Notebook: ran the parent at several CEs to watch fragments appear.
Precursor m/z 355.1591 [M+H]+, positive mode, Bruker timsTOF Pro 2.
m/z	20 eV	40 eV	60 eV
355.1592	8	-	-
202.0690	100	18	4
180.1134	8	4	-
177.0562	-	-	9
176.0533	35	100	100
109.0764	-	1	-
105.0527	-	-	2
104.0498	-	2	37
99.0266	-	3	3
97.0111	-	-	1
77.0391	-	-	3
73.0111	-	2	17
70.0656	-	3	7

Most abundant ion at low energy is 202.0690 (C12H12NS+); at high energy it is 176.0533 (C10H10NS+).
1. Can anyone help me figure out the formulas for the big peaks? 202.0690 C12H12NS+; 176.0533 C10H10NS+
2. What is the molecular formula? C19H22N4OS
3. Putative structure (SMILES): c1(C(C)N(C)Cc2nc(C3CC3)no2)sc(-c2ccccc2)nc1C
